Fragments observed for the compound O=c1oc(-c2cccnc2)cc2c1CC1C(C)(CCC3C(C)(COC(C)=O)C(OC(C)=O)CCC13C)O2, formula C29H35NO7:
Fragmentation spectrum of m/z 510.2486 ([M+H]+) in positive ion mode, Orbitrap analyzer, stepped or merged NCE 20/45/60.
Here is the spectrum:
95.0854 (3, C7H11+), 105.0697 (4, C8H9+), 106.0286 (13), 109.1011 (3, C8H13+), 120.0806 (3), 122.0600 (4), 133.1012 (7, C10H13+), 148.0393 (50), 160.0392 (7, C9H6NO2+), 189.1640 (7, C14H21+), 202.0502 (79, C11H8NO3+), 510.2486 (100, C29H36NO7+)
